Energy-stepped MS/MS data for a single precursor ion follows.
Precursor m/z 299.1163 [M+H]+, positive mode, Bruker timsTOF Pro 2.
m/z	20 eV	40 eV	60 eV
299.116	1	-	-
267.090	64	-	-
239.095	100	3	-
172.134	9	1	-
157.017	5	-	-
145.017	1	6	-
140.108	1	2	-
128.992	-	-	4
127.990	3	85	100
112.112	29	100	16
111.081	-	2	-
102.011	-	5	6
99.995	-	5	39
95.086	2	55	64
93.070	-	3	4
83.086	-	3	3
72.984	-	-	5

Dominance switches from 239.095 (C12H16ClN2O+) to 127.990 (C5H3ClNO+) across the collision energy range.
- Suggest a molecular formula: C14H19ClN2O3
- Putative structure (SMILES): O=C(NCC1(C(=O)OC)CCCCC1)c1cc(Cl)c[nH]1
